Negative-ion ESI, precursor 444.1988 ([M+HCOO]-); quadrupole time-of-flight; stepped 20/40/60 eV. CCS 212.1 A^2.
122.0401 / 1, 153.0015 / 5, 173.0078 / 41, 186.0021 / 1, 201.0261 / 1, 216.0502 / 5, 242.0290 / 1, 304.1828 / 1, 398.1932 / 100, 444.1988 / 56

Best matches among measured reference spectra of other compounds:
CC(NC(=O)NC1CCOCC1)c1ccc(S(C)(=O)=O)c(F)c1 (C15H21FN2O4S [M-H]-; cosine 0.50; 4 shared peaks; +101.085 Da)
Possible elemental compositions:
C18H35ClFNO3S (-1.1 ppm), C19H30FN3O3S (+3.5 ppm), C14H28F3N7OS (-5.6 ppm), C20H31FNO4P (+7.8 ppm); 71 CHNOPSFCl formulas within 10 ppm
Anyone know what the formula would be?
C19H30FN3O3S
Observed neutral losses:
CH2O2 (formic acid from the adduct) to 398.1932
Groups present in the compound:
sulfone, tertiary amine, urea, benzene ring, piperidine, aryl fluoride
Canonical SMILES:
CC(NC(=O)NC1CCN(C(C)(C)C)CC1)c1ccc(S(C)(=O)=O)c(F)c1
